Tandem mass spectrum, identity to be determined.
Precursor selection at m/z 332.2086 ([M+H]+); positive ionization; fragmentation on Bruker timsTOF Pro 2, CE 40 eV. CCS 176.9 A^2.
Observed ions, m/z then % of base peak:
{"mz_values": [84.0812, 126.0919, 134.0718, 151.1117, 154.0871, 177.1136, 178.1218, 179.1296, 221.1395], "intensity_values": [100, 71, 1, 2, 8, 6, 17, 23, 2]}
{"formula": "C17H25N5O2", "smiles": "CC(=O)N1CCCCC1C(=O)N1CCc2nnc(N(C)C)cc2C1"}
